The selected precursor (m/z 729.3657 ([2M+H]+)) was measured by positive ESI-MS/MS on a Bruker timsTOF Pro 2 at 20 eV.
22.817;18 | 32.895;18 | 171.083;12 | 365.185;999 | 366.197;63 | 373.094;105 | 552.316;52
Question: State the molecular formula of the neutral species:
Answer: C22H24N2O3
Question: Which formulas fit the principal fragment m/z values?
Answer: 365.185 C22H25N2O3+
Question: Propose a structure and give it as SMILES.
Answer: c1c(C(=O)NCc2ccccc2OCC2CC2)ccc2c1NC(=O)C2(C)C
